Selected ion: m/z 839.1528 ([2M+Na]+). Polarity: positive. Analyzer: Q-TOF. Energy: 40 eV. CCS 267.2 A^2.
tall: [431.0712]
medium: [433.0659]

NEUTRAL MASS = 408.0814
FORMULA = C18H20N2O5S2
PRECURSOR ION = C36H40N4NaO10S4+
